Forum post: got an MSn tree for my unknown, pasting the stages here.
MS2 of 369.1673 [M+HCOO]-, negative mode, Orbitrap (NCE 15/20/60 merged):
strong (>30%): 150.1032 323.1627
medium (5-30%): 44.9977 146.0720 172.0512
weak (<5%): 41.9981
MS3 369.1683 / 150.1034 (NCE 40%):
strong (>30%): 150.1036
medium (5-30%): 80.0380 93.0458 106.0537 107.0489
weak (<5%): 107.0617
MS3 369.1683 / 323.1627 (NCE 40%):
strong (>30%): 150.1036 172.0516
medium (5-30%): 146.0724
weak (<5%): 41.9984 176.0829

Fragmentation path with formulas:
C18H21N6O3-, minus C10H9N3O3 gives C8H12N3-
C18H21N6O3-, minus CH2O2 gives C17H19N6O-
- What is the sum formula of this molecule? C17H20N6O
- 2D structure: Cc1cc(NC(=O)N2CCCC(c3cn[nH]c3)C2)cn2ccnc12
